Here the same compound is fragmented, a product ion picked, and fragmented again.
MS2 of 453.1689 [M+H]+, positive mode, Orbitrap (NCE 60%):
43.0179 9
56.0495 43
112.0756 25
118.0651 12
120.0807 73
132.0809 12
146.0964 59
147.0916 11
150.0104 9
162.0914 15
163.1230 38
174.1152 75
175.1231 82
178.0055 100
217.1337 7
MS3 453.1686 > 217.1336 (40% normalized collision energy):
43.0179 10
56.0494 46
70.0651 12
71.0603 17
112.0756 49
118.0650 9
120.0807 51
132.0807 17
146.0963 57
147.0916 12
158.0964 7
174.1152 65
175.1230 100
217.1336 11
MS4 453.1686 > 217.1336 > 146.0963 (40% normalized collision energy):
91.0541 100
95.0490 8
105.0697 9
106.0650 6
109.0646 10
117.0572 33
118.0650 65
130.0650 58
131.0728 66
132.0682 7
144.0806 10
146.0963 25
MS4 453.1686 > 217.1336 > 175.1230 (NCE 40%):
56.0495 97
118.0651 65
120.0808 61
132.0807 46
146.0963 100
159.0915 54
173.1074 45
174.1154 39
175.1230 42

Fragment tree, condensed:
C24H26ClN4O3+ -(C11H9ClN2O2)-> C13H17N2O+ -(C3H5NO)-> C10H12N+
C24H26ClN4O3+ -(C11H9ClN2O2)-> C13H17N2O+ -(C2H2O)-> C11H15N2+
Which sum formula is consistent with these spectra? C24H25ClN4O3
Deduced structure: CC(=O)N1CCN(c2ccccc2CNC(=O)c2c(-c3ccccc3Cl)noc2C)CC1
